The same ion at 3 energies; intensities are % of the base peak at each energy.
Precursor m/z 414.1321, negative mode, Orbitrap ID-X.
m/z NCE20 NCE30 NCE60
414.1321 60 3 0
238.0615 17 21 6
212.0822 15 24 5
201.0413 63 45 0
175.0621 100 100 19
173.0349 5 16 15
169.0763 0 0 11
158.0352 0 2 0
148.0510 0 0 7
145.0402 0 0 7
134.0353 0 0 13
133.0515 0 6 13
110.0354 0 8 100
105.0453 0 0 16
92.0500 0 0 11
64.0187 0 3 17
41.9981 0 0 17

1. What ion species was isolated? [M-H]-
2. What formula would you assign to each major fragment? 238.0615 C13H8N3O2-; 212.0822 C12H10N3O-; 201.0413 C9H5N4O2-; 175.0621 C8H7N4O-; 169.0763 C11H9N2-; 133.0515 C6H5N4-; 105.0453 C6H5N2-; 92.0500 C6H6N-
3. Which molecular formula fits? C21H17N7O3
4. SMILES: Cc1c(C(=O)Nc2cccc(C(=O)Nc3ccncc3)c2)cnn1-c1ccc(=O)[nH]n1
